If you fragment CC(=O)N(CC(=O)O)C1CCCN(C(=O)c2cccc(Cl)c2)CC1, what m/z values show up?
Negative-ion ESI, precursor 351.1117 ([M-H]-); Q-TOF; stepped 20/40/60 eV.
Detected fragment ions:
72.0458=7;111.0010=2;195.1124=5;236.0832=4;265.1120=13;
271.1464=11;307.1220=13;309.1017=100;351.1122=78
